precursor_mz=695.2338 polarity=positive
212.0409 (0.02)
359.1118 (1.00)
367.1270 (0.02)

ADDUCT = [2M+Na]+
FORMULA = C18H16N4O3
PRECURSOR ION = C36H32N8NaO6+
INSTRUMENT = Bruker timsTOF Pro 2
COLLISION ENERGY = 40 eV
CCS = 260.6
